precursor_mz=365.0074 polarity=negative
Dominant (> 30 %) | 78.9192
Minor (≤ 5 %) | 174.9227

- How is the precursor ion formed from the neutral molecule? [M-H]-
- Best-fit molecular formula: C14H15BrN4OS
- Interpreted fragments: 174.9227 C5H4BrS-, 78.9192 Br-
- Diagnostic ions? 78.9192 = bromide
- Structural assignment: Cc1cc(C(=O)Nc2cncnc2N2CCCC2)c(Br)s1
- Instrument: Bruker timsTOF Pro 2
- Collision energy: 60 eV
- Collision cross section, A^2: 178.2
